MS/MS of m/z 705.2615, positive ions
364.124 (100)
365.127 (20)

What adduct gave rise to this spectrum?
[2M+Na]+
Deduce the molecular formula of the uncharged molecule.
C16H18F3N3O2
Instrument:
Bruker timsTOF Pro 2
Collision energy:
40 eV
CCS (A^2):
259.3
